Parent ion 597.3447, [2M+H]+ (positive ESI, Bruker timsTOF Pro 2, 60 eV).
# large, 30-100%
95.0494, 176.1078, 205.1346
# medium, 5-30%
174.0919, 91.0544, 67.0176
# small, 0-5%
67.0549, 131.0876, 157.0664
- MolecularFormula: C18H22N2O2
- Any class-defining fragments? 91.0544 = benzyl/tropylium
- Any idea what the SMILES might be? CN1C(=O)CC(CNC(=O)C=C2CCC2)C1c1ccccc1
- Substance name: 2-cyclobutylidene-N-{[(2R,3S)-1-methyl-5-oxo-2-phenylpyrrolidin-3-yl]methyl}acetamide
